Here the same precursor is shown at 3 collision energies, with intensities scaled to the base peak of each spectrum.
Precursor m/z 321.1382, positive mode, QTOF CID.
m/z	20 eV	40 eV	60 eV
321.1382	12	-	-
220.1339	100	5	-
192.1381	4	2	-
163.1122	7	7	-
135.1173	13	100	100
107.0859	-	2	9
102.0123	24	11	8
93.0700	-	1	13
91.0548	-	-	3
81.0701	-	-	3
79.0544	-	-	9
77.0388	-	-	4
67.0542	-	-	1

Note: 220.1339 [C13H18NO2+] is the top peak at low CE, replaced by 135.1173 [C10H15+] once the energy is high.
{"adduct": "[M+H]+", "fragments": "220.1339 C13H18NO2+, 135.1173 C10H15+, 102.0123 C2H4N3S+, 93.0700 C7H9+", "formula": "C15H20N4O2S", "smiles": "C1C2CC3CC(C2)CC1(C(=O)NCC(=O)Nc1nncs1)C3", "name": "2-[(adamantan-1-yl)formamido]-N-(1,3,4-thiadiazol-2-yl)acetamide"}
